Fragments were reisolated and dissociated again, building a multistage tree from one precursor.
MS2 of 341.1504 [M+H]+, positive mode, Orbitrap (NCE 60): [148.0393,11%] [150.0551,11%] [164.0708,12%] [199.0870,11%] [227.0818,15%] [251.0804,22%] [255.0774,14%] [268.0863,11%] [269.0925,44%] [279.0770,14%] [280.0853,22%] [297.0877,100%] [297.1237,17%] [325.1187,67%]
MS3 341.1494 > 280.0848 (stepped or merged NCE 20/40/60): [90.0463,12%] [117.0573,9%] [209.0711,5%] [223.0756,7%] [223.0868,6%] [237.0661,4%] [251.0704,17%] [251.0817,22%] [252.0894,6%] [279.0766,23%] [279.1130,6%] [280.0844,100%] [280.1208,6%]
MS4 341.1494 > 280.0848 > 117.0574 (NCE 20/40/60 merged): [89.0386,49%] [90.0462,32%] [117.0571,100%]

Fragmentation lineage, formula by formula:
C19H21N2O4+ -(C3H9O)-> C16H12N2O3+
Proposed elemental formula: C19H20N2O4. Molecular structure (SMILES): CCOc1ccc(-c2[nH]ncc2-c2ccc(OC)c(OC)c2)c(O)c1.
